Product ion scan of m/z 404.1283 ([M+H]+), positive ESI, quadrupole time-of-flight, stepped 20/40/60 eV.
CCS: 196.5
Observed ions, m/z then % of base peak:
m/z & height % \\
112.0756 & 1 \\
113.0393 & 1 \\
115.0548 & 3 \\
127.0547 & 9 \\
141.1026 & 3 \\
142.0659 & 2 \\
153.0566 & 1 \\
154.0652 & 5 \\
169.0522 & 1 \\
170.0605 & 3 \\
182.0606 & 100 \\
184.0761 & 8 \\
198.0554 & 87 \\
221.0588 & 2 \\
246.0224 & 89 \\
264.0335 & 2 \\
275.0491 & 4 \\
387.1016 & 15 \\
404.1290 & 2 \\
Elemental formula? C19H21N3O5S. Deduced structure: CN1C(=O)c2cccc3c(S(=O)(=O)NCC4(C(N)=O)CCOCC4)ccc1c23.
